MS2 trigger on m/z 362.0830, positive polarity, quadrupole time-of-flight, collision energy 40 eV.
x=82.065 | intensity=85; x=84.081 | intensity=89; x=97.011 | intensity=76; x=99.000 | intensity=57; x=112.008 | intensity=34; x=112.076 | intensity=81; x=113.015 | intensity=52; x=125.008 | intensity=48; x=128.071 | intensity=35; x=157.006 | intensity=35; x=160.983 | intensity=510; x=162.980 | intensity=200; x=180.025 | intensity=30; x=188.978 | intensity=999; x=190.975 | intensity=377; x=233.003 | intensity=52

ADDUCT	[M+H]+
NEUTRAL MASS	361.0751
CANDIDATE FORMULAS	C15H20ClNO5S (+1.8 ppm), C19H9F2N5O (-5.0 ppm), C11H18F2NO8P (+5.3 ppm), C16H21ClFNOS2 (+5.6 ppm), C17H8FN7O2 (+9.3 ppm); 115 CHNOPSFCl formulas within 10 ppm
FORMULA	C15H20ClNO5S
FRAGMENTS	188.978 C7H6ClO2S+; 160.983 C6H6ClOS+; 84.081 C5H10N+
GROUPS	carboxylic acid; sulfonamide; benzene ring; piperidine; aryl chloride
SMILES	CCOc1cc(C)c(Cl)cc1S(=O)(=O)N1CCC(C(=O)O)CC1
